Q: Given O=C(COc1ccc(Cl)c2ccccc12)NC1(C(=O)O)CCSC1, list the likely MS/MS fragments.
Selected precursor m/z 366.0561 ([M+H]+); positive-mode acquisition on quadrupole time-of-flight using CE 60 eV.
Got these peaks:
<p m="85.0113" h="17"/> C4H5S+;<p m="96.0457" h="11"/> C5H6NO+;<p m="99.0270" h="9"/> C5H7S+;<p m="127.0569" h="10"/>;<p m="128.0628" h="47"/> C10H8+;<p m="155.0494" h="81"/> C11H7O+;<p m="156.0572" h="100"/>;<p m="156.0722" h="18"/>
